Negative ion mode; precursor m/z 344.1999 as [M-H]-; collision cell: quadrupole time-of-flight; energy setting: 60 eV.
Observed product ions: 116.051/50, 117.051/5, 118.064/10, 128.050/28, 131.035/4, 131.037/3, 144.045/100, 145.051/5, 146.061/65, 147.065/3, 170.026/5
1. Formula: C19H27N3O3
2. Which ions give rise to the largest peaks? 146.061 C9H8NO-, 144.045 C9H6NO-, 116.051 C8H6N-
3. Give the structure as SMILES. CC(C)CN1CCOC(CNC(=O)C2CC(=O)Nc3ccccc32)C1
